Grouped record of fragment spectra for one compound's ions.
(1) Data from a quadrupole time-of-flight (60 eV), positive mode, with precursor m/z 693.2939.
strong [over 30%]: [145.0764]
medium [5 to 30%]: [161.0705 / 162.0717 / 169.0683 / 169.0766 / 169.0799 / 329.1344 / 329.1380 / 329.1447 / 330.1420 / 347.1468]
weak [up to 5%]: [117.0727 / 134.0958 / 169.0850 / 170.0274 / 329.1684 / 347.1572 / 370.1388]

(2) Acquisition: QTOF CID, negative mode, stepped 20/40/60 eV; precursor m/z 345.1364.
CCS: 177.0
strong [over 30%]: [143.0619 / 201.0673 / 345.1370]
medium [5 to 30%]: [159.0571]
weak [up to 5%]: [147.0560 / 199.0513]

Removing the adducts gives 346.1433 from 693.2939 as [2M+H]+, 346.1437 from 345.1364 as [M-H]-.
{"formula": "C20H18N4O2", "fragments": "from the [M-H]- precursor, 201.0673 C11H9N2O2-; 159.0571 C9H7N2O-; 147.0560 C8H7N2O-; 143.0619 C9H7N2-", "smiles": "Cc1[nH]c(=O)c(C#N)c(C)c1CCC(=O)Nc1cccc2cccnc12", "name": "3-(5-cyano-2,4-dimethyl-6-oxo-1,6-dihydropyridin-3-yl)-N-(quinolin-8-yl)propanamide"}
